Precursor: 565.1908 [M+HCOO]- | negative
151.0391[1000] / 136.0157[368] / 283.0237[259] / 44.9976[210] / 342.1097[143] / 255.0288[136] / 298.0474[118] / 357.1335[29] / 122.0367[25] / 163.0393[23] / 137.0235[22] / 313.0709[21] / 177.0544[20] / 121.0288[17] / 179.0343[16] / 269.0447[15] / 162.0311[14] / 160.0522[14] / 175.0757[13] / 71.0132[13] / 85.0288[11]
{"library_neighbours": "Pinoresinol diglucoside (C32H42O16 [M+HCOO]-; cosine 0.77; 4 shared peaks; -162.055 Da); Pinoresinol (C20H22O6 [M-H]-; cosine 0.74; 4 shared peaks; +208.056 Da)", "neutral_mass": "520.1945", "candidate_formulas": "C15H31ClF6N8OS (-1.6 ppm), C17H29ClF4N8O4 (-2.0 ppm), C26H32O11 (-3.6 ppm), C25H32F4O5S (+3.7 ppm), C13H30F5N8O6P (-3.9 ppm); 215 CHNOPSFCl formulas within 5 ppm", "formula": "C26H32O11", "class": "Lignans, neolignans and related compounds / Lignan glycosides", "np_class": "Shikimates and Phenylpropanoids; Lignans; Furofuranoid lignans", "groups": "phenol; alcohol; methoxy; glycoside; benzene ring", "smiles": "COc1cc(C2OCC3C(c4ccc(OC5OC(CO)C(O)C(O)C5O)c(OC)c4)OCC23)ccc1O", "name": "Epipinoresinol-4'-O-|A-D-glucoside", "instrument": "Orbitrap ID-X", "collision_energy": "60% (normalized)"}
